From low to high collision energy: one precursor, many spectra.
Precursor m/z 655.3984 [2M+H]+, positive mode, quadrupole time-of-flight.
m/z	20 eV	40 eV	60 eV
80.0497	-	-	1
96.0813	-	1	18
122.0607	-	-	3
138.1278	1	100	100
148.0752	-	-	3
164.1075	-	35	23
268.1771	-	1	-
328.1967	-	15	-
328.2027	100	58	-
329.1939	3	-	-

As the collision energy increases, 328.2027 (C19H26N3O2+) gives way to 138.1278 (C9H16N+) as the dominant ion.
Fragment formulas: 328.2027 C19H26N3O2+, 164.1075 C10H14NO+, 138.1278 C9H16N+, 96.0813 C6H10N+
What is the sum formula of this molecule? C19H25N3O2
Molecular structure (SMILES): CC(=O)Nc1cccc(CNC(=O)c2cc(C)n(C(C)C)c2C)c1
Known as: N-[(3-acetamidophenyl)methyl]-2,5-dimethyl-1-(propan-2-yl)-1H-pyrrole-3-carboxamide
